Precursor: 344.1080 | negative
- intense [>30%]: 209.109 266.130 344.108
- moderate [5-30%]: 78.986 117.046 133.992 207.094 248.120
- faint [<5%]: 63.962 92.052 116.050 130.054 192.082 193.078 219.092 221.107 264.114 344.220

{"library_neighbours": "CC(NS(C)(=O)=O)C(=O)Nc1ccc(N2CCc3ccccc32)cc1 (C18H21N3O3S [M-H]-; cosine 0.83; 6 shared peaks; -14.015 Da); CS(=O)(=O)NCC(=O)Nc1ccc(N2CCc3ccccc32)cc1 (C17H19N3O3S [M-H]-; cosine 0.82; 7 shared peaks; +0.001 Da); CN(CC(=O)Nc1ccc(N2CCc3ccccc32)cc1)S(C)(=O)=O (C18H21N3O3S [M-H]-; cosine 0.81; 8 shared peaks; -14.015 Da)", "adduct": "[M-H]-", "candidate_formulas": "C17H19N3O3S (+1.6 ppm), C14H17F2N3O5 (+4.8 ppm), C11H19ClF3N5O2 (-7.7 ppm); 73 CHNOPSFCl formulas within 10 ppm", "formula": "C17H19N3O3S", "fragments": "266.130 C16H16N3O-; 209.109 C14H13N2-; 207.094 C14H11N2-", "groups": "amide, aniline nitrogen, sulfonamide, benzene ring", "smiles": "c12ccccc1N(c1ccccc1NC(=O)CNS(C)(=O)=O)CC2", "instrument": "Bruker timsTOF Pro 2", "collision_energy": "20/40/60 eV combined", "ccs": "179.5"}
